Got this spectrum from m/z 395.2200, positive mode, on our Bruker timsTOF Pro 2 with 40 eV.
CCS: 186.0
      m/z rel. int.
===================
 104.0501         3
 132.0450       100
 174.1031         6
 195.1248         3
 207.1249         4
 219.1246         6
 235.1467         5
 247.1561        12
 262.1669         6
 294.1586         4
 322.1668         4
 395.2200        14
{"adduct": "[M+H]+", "formula": "C21H26N6O2", "smiles": "c1(CNC2CCN(c3nc(C(=O)N(C)C)nc(C)c3C)C2)cc2ncccc2o1"}
